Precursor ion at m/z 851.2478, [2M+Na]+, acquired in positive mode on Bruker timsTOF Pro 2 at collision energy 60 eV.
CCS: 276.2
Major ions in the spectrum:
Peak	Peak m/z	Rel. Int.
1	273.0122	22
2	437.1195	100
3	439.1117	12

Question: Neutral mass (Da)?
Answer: 414.1297
Question: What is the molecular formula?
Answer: C19H22N6OS2
Question: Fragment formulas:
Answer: 273.0122 C11H10N2NaOS2+
Question: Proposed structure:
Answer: Cc1nc(-c2ccc(CCNC(=O)N3CCN(c4ncccn4)CC3)s2)cs1
Question: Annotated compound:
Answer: N-{2-[5-(2-methyl-1,3-thiazol-4-yl)thiophen-2-yl]ethyl}-4-(pyrimidin-2-yl)piperazine-1-carboxamide
